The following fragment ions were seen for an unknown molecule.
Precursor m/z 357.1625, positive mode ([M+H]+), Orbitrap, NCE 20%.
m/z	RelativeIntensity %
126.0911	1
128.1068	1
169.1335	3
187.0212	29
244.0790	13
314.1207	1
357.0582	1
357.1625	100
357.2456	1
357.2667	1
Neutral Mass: 356.1558
Fragments: 244.0790 C14H14NOS+, 187.0212 C11H7OS+
Formula: C20H24N2O2S
Groups: amide; tertiary amine; benzene ring; thiophene
Smiles: O=C(c1ccc(-c2ccsc2)cc1)N1CCCN(C2CCOC2)CC1
